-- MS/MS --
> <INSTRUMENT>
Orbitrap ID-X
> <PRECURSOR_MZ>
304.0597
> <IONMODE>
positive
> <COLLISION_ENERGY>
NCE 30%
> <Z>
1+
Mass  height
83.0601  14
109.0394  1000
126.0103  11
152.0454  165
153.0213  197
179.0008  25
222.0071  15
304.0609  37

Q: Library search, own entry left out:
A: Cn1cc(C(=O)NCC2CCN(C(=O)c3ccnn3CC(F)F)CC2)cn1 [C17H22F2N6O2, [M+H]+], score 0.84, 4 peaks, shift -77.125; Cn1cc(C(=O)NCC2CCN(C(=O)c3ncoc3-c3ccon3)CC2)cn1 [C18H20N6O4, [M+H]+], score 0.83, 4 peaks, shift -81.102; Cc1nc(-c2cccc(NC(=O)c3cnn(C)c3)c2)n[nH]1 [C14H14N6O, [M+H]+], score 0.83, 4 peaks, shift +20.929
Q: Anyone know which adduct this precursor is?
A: [M+H]+
Q: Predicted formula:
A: C13H10ClN5O2
Q: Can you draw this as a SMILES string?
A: Cn1nccc1C(=O)Nc1nnc(-c2ccccc2Cl)o1
